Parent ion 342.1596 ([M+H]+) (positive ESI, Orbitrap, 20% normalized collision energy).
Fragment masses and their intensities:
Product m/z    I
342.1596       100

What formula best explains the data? C22H19N3O
